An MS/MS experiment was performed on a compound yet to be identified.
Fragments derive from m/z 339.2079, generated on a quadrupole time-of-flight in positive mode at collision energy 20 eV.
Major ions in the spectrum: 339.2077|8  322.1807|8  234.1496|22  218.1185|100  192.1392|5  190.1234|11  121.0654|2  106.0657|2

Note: [M+H]+ assumed; M = 339.2079 - 1.0073 = 338.2006 Da.
Within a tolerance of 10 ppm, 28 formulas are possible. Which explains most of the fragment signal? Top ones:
C18H27FN2O3 +0.2 ppm, 95%
C21H26N2O2 +3.5 ppm, 100%
C11H24F2N8O2 +4.7 ppm, 98%
C18H30N2O2S -6.4 ppm, 95%
Parsimony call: C21H26N2O2 (+3.5 ppm, RDBE 10) beats C11H24F2N8O2, which covers the fragments equally but needs more heteroatom kinds.
Which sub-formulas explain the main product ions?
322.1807 C21H24NO2+, loss of ammonia (H3N)
234.1496 C14H20NO2+, loss of C7H7N
218.1185 C13H16NO2+, loss of C8H11N
192.1392 C12H18NO+, loss of C9H9NO
190.1234 C12H16NO+, loss of C9H11NO
Assigned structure COc1ccccc1CC1CCCN1C(=O)CC(N)c1ccccc1; molecular formula C21H26N2O2.
